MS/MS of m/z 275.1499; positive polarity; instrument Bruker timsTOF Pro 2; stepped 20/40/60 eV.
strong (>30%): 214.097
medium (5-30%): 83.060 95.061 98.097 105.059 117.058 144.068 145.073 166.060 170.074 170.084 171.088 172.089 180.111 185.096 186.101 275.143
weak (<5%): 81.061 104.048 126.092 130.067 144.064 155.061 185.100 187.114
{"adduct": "[M+H]+", "candidate_formulas": "C14H18N4O2 (-1.3 ppm), C12H23N2O3P (-7.3 ppm), C10H14N10 (+8.5 ppm), C8H20F2N4O4 (-9.6 ppm); 15 CHNOPSFCl formulas within 10 ppm", "formula": "C14H18N4O2", "precursor_ion": "C14H19N4O2+", "rdbe": "8", "smiles": "CON(C)C(=O)c1ccc(NCc2nccn2C)cc1", "name": "N-methoxy-N-methyl-4-{[(1-methyl-1H-imidazol-2-yl)methyl]amino}benzamide"}
